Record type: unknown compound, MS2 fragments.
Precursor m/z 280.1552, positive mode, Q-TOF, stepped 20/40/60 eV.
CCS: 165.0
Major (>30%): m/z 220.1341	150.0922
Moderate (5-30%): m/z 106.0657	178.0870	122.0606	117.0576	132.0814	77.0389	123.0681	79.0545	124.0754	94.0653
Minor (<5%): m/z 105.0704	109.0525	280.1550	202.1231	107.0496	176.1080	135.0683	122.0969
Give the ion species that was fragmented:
[M+H]+
Neutral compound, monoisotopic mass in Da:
279.1471
Which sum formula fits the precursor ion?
C15H22NO4+
Interpret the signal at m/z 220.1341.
C13H18NO2+
For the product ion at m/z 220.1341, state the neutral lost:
C2H4O2
Composition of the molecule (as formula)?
C15H21NO4
IHD?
6
Groups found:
ester, amide, methoxy, benzene ring
Connectivity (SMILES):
CCCC(=O)Nc1ccc(C)c(OC(C)C(=O)OC)c1
